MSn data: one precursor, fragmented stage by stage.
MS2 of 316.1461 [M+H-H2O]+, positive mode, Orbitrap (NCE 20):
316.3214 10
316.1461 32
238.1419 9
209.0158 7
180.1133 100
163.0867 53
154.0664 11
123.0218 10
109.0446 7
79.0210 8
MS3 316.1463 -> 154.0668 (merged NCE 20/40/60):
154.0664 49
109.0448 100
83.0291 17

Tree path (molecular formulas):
C17H19FN3O2+ -(C9H10N2O)-> C8H9FNO+
formula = C17H20FN3O3
smiles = Cc1noc(C2CC(O)C(CNC(=O)Cc3ccc(F)cc3)C2)n1
